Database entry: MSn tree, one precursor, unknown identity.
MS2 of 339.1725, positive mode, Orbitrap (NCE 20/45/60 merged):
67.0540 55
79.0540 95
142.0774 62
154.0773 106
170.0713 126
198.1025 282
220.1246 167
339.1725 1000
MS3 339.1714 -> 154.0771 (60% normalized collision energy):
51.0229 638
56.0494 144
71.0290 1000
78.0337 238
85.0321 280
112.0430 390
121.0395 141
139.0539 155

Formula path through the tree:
C18H20FN6+ -(C11H11N3)-> C7H9FN3+
Ionization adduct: [M+H]+. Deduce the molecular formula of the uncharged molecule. C18H19FN6. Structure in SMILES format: c1(C#N)ccc(N2CC3CCN(c4ncnc(CC)c4F)C3C2)nc1.
